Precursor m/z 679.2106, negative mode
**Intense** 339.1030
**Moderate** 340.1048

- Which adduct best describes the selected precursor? [2M-H]-
- Neutral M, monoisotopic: 340.1093
- Which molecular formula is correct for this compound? C15H20N2O5S
- Instrument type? Bruker timsTOF Pro 2
- Collision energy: 20 eV
- CCS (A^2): 240.1
